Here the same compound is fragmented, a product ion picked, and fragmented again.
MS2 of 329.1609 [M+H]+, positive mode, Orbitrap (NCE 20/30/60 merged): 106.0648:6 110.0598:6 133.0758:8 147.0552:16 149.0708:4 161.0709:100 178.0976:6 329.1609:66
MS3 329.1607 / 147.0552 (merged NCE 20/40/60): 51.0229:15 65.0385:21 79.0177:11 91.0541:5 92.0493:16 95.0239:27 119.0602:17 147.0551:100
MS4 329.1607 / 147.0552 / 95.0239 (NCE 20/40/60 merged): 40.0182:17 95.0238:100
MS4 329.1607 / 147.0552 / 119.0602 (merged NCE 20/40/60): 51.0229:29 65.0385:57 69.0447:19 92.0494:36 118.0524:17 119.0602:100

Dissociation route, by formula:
C17H21N4O3+, minus C9H14N2O2 gives C8H7N2O+, minus C4H4 gives C4H3N2O+
C17H21N4O3+, minus C9H14N2O2 gives C8H7N2O+, minus CO gives C7H7N2+
Formula	C17H20N4O3
Smiles	c1cc(CNC(=O)CCc2c(C)noc2C)oc1-c1ccnn1C
